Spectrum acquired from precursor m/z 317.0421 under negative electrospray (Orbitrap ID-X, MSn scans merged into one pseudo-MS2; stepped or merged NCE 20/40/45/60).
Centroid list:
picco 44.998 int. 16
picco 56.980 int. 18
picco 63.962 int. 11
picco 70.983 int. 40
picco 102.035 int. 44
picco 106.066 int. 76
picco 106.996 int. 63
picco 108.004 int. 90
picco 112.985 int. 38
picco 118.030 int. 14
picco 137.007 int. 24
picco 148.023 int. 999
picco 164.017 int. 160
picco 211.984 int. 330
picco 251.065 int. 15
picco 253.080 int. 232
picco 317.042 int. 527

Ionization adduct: [M-H]-
Provide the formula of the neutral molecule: C15H14N2O2S2
Assign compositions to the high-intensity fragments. 211.984 C8H6NO2S2-, 148.023 C8H6NS-, 106.066 C7H8N-
Report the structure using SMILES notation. Cc1nc2ccc(S(=O)(=O)Nc3ccccc3C)cc2s1
